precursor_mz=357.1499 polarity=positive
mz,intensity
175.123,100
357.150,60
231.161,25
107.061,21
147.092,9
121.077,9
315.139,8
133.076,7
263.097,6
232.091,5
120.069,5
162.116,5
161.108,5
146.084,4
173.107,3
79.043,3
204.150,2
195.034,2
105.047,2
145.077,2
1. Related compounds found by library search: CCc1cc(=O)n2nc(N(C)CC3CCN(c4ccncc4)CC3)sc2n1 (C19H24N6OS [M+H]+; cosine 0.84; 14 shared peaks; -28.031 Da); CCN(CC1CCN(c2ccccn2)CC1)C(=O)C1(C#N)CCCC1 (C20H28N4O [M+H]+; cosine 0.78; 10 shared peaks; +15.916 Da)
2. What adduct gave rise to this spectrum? [M+H]+
3. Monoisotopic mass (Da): 356.1419
4. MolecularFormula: C17H20N6OS
5. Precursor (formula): C17H21N6OS+
6. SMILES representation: CN(CC1CCN(c2ccncc2)CC1)c1nnc(-c2ccon2)s1
7. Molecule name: N-methyl-5-(1,2-oxazol-3-yl)-N-{[1-(pyridin-4-yl)piperidin-4-yl]methyl}-1,3,4-thiadiazol-2-amine
8. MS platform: Bruker timsTOF Pro 2
9. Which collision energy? 40 eV
10. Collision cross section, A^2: 175.5
